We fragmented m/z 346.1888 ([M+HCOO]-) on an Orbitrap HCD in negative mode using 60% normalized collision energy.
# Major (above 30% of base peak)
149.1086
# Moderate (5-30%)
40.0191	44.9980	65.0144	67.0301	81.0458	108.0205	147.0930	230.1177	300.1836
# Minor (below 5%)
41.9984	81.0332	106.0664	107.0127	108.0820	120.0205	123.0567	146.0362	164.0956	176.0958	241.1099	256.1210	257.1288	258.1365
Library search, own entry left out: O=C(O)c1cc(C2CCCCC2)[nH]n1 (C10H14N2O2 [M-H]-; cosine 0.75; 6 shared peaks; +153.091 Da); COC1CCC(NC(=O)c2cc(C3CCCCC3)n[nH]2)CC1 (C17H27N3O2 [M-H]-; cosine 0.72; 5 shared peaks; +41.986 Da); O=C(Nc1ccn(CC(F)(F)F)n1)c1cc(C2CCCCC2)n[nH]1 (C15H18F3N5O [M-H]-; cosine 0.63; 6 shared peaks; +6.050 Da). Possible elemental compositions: C16H23N5O (+1.1 ppm), C13H24FN5O2 (-2.7 ppm), C14H28N3O2P (-4.4 ppm); 6 CHNOPSFCl formulas within 5 ppm. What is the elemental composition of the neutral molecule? C16H23N5O. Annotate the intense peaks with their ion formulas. 300.1836 C16H22N5O-; 149.1086 C9H13N2-; 147.0930 C9H11N2-; 108.0205 C4H2N3O-; 81.0458 C4H5N2-; 67.0301 C3H3N2-; 65.0144 C3HN2-. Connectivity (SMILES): CC(C)n1cc(NC(=O)c2cc(C3CCCCC3)[nH]n2)cn1.
